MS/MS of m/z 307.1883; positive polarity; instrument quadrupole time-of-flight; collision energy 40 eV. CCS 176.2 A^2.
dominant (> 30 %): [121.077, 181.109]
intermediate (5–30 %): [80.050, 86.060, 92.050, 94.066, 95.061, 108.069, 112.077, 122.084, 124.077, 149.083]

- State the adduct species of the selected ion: [M+H]+
- Molecular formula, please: C14H22N6O2
- Substructure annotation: methoxy, tertiary amine, pyrrolidine
- Please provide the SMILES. COC1CN(Cc2nc(CC(C)C)no2)CC1c1c[nH]nn1
